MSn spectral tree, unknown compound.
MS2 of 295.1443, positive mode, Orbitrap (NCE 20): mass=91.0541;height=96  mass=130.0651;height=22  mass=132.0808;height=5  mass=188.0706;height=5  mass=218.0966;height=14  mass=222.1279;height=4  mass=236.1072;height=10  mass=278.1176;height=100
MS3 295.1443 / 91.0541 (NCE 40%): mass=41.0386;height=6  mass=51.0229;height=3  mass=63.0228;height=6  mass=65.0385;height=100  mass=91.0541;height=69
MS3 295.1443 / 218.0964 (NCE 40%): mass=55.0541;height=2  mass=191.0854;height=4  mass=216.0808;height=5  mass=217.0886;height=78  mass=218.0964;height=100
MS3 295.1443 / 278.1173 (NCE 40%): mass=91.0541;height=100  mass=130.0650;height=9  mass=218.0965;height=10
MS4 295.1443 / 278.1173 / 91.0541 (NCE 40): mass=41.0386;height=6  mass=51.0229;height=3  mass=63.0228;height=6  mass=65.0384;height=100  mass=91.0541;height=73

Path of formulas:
C18H19N2O2+, minus C11H12N2O2 gives C7H7+
C18H19N2O2+, minus H3N gives C18H16NO2+, minus C11H9NO2 gives C7H7+
Q: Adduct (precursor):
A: [M+H]+
Q: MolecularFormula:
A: C18H18N2O2
Q: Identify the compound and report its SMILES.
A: NC(Cc1c[nH]c2ccccc12)C(=O)OCc1ccccc1
Q: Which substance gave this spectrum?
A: L-Tryptophan benzyl ester
